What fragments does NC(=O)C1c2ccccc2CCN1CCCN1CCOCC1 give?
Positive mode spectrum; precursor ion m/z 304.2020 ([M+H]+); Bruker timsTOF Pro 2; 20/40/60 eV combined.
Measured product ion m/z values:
70.066:2[C4H8N+] 100.076:53[C5H10NO+] 105.070:3[C8H9+] 117.070:4[C9H9+] 119.086:2[C9H11+] 128.107:62[C7H14NO+] 130.065:2[C9H8N+] 131.073:2[C9H9N+] 132.081:32[C9H10N+] 146.097:55[C10H12N+] 172.112:4[C12H14N+] 189.103:3[C11H13N2O+] 217.134:16[C13H17N2O+] 259.181:6[C16H23N2O+] 304.203:100[C17H26N3O2+]
